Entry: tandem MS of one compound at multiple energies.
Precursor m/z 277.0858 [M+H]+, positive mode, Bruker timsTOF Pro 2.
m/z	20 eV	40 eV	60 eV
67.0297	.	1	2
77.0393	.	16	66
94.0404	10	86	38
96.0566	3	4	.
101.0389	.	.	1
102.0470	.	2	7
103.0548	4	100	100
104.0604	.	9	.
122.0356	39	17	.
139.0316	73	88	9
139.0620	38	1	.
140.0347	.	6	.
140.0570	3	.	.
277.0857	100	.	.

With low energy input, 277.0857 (C13H14ClN4O+) is the prominent product ion; with high energy input, 103.0548 (C8H7+) is.
Fragments: 139.0620 C5H7N4O+; 139.0316 C8H8Cl+; 122.0356 C5H4N3O+; 103.0548 C8H7+; 94.0404 C4H4N3+; 77.0393 C6H5+
Formula: C13H13ClN4O
Smiles: CC(NC(=O)c1nccnc1N)c1cccc(Cl)c1
Name: 3-amino-N-[1-(3-chlorophenyl)ethyl]pyrazine-2-carboxamide
